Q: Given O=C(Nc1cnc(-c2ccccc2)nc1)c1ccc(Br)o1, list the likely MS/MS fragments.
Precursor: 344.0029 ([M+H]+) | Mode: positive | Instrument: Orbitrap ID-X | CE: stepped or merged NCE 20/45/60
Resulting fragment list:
[344.0024,100] C15H11BrN3O2+
[198.0662,33] C11H8N3O+
[236.0820,16] C14H10N3O+
[181.0761,13]
[172.9235,12] C5H2BrO2+
[264.0768,11] C15H10N3O2+
[173.0711,10]
[208.0870,9]
